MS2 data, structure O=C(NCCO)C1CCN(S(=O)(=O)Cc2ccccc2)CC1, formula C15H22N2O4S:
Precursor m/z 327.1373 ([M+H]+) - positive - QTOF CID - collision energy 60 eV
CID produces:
91.055;100 112.022;10 82.066;6 65.039;4 78.035;2
Collision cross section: 168.2
